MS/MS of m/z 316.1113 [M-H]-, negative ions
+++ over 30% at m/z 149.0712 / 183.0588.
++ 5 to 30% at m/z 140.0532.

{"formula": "C16H19N3O2S", "precursor_ion": "C16H18N3O2S-", "fragments": "183.0588 C8H11N2OS-; 149.0712 C8H9N2O-; 140.0532 C7H10NS-", "smiles": "CCc1c(C)sc(NC(=O)Nc2ccc(C)cc2)c1C(N)=O", "name": "4-ethyl-5-methyl-2-[(4-toluidinocarbonyl)amino]thiophene-3-carboxamide", "instrument": "Orbitrap ID-X", "collision_energy": "NCE 20%"}
